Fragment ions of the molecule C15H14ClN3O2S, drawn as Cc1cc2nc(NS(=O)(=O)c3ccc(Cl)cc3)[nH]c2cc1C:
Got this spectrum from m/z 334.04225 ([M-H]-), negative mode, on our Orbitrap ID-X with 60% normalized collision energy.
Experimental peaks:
strong (>30%): 111.00016 [C6H4Cl-] 174.96191 [C6H4ClO2S-]
medium (5-30%): 126.99504
weak (<5%): 154.98938 159.07927 [C9H9N3-] 160.08685 [C9H10N3-] 270.07913
